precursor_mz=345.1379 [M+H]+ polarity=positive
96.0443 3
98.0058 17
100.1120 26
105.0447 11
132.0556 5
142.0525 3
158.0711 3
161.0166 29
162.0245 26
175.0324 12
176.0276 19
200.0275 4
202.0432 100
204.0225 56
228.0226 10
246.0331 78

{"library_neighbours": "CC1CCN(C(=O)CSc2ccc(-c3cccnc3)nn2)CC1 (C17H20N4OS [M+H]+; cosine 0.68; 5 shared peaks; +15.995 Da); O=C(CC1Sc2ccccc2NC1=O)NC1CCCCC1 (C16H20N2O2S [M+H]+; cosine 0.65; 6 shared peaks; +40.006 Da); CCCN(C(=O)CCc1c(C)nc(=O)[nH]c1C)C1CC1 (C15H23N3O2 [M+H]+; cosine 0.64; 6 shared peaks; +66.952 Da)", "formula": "C17H20N4O2S", "fragments": "246.0331 C11H8N3O2S+, 204.0225 C9H6N3OS+, 202.0432 C10H8N3S+", "smiles": "CC(=O)Nc1c(-c2ccccn2)nsc1C(=O)N1CCC(C)CC1", "name": "N-[5-(4-METHYLPIPERIDINE-1-CARBONYL)-3-(PYRIDIN-2-YL)-1,2-THIAZOL-4-YL]ACETAMIDE", "instrument": "Orbitrap ID-X", "collision_energy": "60% (normalized)"}
